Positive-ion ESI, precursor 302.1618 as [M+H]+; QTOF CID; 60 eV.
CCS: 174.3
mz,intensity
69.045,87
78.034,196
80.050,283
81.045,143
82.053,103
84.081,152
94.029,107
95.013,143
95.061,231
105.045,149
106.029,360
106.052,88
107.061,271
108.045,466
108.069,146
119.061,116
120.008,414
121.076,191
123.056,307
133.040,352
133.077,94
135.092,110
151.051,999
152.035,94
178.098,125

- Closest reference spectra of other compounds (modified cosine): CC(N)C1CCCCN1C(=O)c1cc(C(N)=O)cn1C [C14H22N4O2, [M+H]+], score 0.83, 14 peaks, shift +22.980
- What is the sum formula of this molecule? C15H19N5O2
- Identify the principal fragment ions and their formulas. 151.051 C7H7N2O2+, 120.008 C6H2NO2+, 108.045 C6H6NO+
- Determine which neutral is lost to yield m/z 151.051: C8H13N3
- Can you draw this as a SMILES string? Cn1cc(C(N)=O)cc1C(=O)N1CCCCC1c1ncc[nH]1
